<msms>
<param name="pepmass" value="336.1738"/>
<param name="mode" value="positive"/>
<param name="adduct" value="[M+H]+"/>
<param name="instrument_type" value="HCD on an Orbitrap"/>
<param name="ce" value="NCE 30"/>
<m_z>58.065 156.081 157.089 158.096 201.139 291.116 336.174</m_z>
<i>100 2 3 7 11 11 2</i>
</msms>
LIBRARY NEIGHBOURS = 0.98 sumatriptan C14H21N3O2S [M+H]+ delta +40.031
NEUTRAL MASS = 335.1667
FORMULA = C17H25N3O2S
DIAGNOSTIC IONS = 58.065 = dimethyliminium
CLASS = Organoheterocyclic compounds > Indoles and derivatives > Tryptamines and derivatives
SMILES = C1CCN(S(=O)(=O)Cc2ccc3[nH]cc(CCN(C)C)c3c2)C1
NAME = Almotriptan
